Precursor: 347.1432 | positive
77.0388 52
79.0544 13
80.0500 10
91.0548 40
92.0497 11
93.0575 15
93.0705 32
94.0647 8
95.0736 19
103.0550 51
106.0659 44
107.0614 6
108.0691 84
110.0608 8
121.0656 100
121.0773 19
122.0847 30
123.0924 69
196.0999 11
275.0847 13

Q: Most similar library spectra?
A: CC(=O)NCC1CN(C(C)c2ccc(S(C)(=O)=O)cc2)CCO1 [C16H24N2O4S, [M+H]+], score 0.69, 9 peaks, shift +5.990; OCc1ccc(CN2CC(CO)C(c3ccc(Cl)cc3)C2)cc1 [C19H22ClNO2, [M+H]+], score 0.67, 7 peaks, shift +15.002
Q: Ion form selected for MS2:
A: [M+H]+
Q: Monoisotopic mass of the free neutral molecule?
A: 346.1351
Q: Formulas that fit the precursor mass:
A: C18H22N2O3S (+2.3 ppm), C10H27ClN6OS2 (-4.9 ppm), C19H23O4P (+7.3 ppm); 78 CHNOPSFCl formulas within 10 ppm
Q: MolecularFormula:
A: C18H22N2O3S
Q: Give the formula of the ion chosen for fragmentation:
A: C18H23N2O3S+
Q: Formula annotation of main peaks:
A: 123.0924 C7H11N2+, 122.0847 C7H10N2+, 121.0773 C7H9N2+, 106.0659 C7H8N+, 103.0550 C8H7+, 93.0575 C6H7N+, 91.0548 C7H7+, 77.0388 C6H5+
Q: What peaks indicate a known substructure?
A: 91.0548 = benzyl/tropylium, 77.0388 = phenyl
Q: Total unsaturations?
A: 9
Q: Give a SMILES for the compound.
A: CC(=O)N(C)c1cccc(NC(C)c2ccc(S(C)(=O)=O)cc2)c1
Q: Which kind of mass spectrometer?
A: Bruker timsTOF Pro 2
Q: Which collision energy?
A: 60 eV
Q: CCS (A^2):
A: 172.1
